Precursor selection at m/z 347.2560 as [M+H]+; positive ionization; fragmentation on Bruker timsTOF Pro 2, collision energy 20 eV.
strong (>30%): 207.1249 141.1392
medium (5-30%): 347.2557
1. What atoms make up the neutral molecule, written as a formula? C18H30N6O
2. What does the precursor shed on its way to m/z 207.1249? C8H16N2
3. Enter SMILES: O=C(NCCc1nnc2n1CCCCC2)N1CCN(CC2CC2)CC1
